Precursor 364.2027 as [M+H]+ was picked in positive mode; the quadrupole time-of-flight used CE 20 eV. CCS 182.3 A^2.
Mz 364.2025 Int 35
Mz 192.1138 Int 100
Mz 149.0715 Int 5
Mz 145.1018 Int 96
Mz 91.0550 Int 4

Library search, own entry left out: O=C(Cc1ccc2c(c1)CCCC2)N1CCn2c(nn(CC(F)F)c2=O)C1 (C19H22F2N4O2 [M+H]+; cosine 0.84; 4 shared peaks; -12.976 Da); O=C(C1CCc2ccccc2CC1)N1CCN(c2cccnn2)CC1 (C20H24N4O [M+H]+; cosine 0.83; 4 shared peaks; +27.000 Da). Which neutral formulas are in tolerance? C22H25N3O2 (+2.1 ppm), C14H26F5N3O2 (+2.5 ppm), C18H31ClFNO3 (-6.1 ppm); 43 CHNOPSFCl formulas within 10 ppm. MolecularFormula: C22H25N3O2. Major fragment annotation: 192.1138 C10H14N3O+; 149.0715 C8H9N2O+; 145.1018 C11H13+; 91.0550 C7H7+. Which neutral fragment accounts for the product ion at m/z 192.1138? C12H12O. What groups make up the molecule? amide; benzene ring; pyridine; piperazine. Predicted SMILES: O=C(c1ccccn1)N1CCN(C(=O)C2(c3ccccc3)CCCC2)CC1. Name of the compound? 1-(1-phenylcyclopentanecarbonyl)-4-(pyridine-2-carbonyl)piperazine.
